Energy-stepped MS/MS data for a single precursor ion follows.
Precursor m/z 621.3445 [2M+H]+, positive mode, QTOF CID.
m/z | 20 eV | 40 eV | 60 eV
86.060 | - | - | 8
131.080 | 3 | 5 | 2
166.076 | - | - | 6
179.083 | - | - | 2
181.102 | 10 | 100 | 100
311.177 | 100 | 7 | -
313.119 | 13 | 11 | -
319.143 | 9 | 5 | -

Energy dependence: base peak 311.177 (C19H23N2O2+) at low CE -> 181.102 (C14H13+) at high CE.
1. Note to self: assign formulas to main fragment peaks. 311.177 C19H23N2O2+; 181.102 C14H13+
2. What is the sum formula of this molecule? C19H22N2O2
3. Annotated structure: c1ccccc1-c1ccc(C(C)NC(=O)C2COCCN2)cc1
